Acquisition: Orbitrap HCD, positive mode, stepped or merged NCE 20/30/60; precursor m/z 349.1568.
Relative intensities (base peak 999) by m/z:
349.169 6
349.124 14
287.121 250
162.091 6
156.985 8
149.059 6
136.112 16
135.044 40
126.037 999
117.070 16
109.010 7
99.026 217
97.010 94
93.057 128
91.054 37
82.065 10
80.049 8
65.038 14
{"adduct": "[M+H]+", "neutral_mass": "348.1508", "precursor_ion": "C18H25N2O3S+", "fragments": "287.121 C16H19N2OS+; 126.037 C6H8NS+; 99.026 C5H7S+; 97.010 C5H5S+; 91.054 C7H7+", "diagnostic_ions": "91.054 = benzyl/tropylium", "formula": "C18H24N2O3S", "rdbe": "8", "groups": "alcohol; urea; benzene ring; thiophene", "smiles": "O=C(NCCCc1ccccc1)NCC(OCCO)c1cccs1"}
